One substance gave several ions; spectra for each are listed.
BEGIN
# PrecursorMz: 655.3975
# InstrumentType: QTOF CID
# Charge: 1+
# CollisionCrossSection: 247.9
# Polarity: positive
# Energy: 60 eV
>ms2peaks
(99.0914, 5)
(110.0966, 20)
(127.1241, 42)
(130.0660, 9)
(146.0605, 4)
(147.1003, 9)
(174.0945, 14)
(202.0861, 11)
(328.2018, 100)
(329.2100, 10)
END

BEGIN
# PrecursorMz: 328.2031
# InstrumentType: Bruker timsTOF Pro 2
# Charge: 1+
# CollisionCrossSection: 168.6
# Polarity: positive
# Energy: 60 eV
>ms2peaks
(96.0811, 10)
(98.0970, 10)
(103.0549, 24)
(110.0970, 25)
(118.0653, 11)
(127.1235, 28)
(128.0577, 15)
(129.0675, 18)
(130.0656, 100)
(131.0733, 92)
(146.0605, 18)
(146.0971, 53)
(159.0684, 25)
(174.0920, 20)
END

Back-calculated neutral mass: 327.1951 from 655.3975 as [2M+H]+; 327.1958 from 328.2031 as [M+H]+.
- Identify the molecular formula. C19H25N3O2
- Exercise: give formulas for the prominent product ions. from the [2M+H]+ precursor, 328.2018 C19H26N3O2+, 202.0861 C12H12NO2+, 174.0945 C11H12NO+, 127.1241 C7H15N2+, 110.0966 C7H12N+
- Report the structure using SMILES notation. CCOc1cccc2[nH]cc(CC(=O)N3CC4CCN(C)C4C3)c12
